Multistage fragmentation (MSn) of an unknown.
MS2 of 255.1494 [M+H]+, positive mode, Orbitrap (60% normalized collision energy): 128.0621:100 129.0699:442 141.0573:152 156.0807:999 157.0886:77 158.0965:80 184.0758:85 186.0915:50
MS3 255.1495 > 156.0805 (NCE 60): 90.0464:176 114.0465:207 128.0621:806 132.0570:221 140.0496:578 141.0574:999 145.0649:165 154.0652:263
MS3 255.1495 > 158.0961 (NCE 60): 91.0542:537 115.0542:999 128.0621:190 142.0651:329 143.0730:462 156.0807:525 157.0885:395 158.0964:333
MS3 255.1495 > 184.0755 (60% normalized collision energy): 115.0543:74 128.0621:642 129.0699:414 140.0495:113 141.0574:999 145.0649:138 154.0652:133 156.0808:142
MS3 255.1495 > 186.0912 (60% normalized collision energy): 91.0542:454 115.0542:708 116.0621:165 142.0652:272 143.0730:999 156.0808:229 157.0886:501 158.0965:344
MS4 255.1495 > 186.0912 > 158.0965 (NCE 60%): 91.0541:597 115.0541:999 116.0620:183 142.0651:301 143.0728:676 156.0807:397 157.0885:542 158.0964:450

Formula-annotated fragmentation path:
C16H19N2O+ -(C5H9NO)-> C11H10N+
C16H19N2O+ -(C5H7NO)-> C11H12N+
C16H19N2O+ -(C4H9N)-> C12H10NO+
C16H19N2O+ -(C4H7N)-> C12H12NO+ -(CO)-> C11H12N+
{"formula": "C16H18N2O", "smiles": "Cc1ccc2nc(C)c(C(=O)NCC3CC3)cc2c1"}
